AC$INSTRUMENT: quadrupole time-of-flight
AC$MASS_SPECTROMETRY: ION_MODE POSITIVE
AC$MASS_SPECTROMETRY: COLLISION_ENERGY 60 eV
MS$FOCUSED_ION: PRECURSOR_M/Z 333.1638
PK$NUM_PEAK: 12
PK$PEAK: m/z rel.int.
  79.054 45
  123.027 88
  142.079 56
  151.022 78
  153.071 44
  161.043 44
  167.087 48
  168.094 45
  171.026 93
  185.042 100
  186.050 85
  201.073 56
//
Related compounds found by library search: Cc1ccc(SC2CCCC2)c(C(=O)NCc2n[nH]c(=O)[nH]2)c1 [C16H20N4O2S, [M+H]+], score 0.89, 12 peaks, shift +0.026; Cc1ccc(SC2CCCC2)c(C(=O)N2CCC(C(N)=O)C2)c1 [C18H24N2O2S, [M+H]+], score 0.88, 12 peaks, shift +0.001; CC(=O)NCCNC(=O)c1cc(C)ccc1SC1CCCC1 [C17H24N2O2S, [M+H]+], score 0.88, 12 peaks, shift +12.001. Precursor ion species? [M+H]+. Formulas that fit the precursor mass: C18H21F5 (+0.5 ppm), C18H24N2O2S (+2.0 ppm), C9H25ClN6O5 (-2.9 ppm), C14H24N2O7 (-5.5 ppm); 52 CHNOPSFCl formulas within 10 ppm. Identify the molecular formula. C18H24N2O2S. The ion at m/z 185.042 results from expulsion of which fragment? C6H16N2O2. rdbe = 8. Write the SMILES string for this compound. Cc1ccc(SC2CCCC2)c(C(=O)N2CCNC(=O)CC2)c1. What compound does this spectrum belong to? 1-[2-(cyclopentylsulfanyl)-5-methylbenzoyl]-1,4-diazepan-5-one.
